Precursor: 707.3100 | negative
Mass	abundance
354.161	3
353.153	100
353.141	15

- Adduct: [2M-H]-
- Top-ranked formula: C20H22N2O4
- Instrument: Bruker timsTOF Pro 2
- Collision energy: 20 eV
- Collision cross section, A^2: 265.9
